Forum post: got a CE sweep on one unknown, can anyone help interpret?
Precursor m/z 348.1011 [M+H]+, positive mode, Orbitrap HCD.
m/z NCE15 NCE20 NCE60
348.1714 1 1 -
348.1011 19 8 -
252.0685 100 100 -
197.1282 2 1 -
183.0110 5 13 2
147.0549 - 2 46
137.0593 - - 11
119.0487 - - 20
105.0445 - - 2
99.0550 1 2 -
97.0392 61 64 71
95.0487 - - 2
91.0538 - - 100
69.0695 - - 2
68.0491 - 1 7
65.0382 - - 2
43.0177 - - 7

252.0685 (C12H14NO3S+) is most intense at low collision energy but is overtaken by 91.0538 (C7H7+) at high collision energy.
Give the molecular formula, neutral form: C16H17N3O4S. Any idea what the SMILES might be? CC(=O)c1ccc(S(=O)(=O)N2CCC(Oc3ncccn3)C2)cc1.
